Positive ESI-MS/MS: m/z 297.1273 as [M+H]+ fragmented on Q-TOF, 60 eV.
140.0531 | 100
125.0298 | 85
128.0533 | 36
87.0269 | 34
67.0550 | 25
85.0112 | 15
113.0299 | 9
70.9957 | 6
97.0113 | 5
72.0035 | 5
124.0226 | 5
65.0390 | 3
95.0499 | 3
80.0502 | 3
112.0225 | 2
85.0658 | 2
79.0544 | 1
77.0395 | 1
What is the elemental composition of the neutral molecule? C14H20N2O3S. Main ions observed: 140.0531 C7H10NS+; 128.0533 C6H10NS+; 125.0298 C6H7NS+; 113.0299 C5H7NS+; 67.0550 C5H7+. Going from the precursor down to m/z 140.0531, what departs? C7H11NO3. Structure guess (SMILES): CCc1cnc(CCNC(=O)C2CCC(C(=O)O)C2)s1.
